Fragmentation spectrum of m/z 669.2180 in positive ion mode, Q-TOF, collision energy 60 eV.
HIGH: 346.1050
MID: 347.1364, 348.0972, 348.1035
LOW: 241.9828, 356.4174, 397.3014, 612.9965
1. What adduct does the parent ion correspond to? [2M+Na]+
2. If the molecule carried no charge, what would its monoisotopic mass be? 323.1149
3. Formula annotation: C14H18ClN5O2
4. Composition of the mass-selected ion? C28H36Cl2N10NaO4+
